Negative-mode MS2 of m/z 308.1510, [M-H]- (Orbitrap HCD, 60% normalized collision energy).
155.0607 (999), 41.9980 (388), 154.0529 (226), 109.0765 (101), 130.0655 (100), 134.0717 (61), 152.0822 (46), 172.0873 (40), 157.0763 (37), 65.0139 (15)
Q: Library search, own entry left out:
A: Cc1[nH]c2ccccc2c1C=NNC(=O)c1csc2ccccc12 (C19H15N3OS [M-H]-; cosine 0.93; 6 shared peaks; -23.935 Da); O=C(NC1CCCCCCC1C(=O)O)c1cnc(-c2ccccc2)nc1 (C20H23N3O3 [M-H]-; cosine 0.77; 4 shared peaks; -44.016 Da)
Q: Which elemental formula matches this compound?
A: C17H19N5O
Q: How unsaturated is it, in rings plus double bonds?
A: 11
Q: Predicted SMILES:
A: Cc1[nH]c2ccccc2c1C=NNC(=O)c1cc(C(C)C)[nH]n1
